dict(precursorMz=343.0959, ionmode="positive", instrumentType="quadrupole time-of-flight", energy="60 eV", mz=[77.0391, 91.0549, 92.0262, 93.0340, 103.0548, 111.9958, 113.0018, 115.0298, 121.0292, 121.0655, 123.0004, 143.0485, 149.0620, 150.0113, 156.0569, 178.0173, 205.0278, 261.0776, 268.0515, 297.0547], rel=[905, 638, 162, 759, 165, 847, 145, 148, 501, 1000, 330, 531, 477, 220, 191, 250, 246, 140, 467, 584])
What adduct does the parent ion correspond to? [M+H]+
Which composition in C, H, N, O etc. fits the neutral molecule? C17H15ClN4O2
Moieties: amide; benzene ring; pyridine; pyrazole; aryl chloride
Compound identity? N-[1-(3-chloropyridin-2-yl)-1H-pyrazol-3-yl]-3-ethoxybenzamide
Structure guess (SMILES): CCOc1cccc(C(=O)Nc2ccn(-c3ncccc3Cl)n2)c1
